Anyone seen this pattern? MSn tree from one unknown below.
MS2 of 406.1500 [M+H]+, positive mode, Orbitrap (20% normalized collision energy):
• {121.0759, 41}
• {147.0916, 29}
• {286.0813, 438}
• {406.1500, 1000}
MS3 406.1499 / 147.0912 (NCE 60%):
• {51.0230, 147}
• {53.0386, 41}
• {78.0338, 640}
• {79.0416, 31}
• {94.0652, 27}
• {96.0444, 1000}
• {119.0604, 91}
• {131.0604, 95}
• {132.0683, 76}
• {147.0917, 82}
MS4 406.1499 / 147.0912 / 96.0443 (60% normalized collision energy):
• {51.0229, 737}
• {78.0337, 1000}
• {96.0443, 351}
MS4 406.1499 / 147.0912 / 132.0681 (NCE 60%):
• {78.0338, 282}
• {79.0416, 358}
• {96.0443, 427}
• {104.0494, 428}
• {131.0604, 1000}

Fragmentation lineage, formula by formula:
C22H21FN5S+, minus C13H10FN3S gives C9H11N2+, minus CH3 gives C8H8N2+
Question: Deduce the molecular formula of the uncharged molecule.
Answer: C22H20FN5S
Question: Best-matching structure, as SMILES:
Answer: Cc1sc2ncnc(N3CCN(c4ccccn4)CC3)c2c1-c1ccc(F)cc1
